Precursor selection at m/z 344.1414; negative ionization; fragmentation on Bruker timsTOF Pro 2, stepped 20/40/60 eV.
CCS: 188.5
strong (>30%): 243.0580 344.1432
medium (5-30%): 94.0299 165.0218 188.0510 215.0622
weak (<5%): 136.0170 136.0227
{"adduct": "[M-H]-", "neutral_mass": "345.1489", "precursor_ion": "C18H19FN3O3-", "fragments": "243.0580 C13H8FN2O2-; 215.0622 C12H8FN2O-; 94.0299 C5H4NO-", "formula": "C18H20FN3O3", "groups": "alcohol; urea; benzene ring; pyridine; pyrrolidine; aryl fluoride", "smiles": "O=C(NCc1ccc(Oc2cccnc2)c(F)c1)N1CCCC1CO"}
